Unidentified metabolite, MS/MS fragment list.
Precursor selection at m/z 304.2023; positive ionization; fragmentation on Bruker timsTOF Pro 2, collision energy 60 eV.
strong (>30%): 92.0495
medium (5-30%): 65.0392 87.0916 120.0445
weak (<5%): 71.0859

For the [M+H]+ case the neutral comes to 304.2023 - 1.0073 = 303.1950 Da.
Of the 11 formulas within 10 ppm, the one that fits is C17H25N3O2 (+1.1 ppm, RDBE 7).
My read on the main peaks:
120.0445 C7H6NO+, loss of C10H20N2O
92.0495 C6H6N+, loss of C11H20N2O2
87.0916 C4H11N2+, loss of C13H15NO2
65.0392 C5H5+, loss of C12H21N3O2
We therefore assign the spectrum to CCC(C)(C)C(=O)N1CCN(C(=O)Cc2ccccn2)CC1, a compound of formula C17H25N3O2.
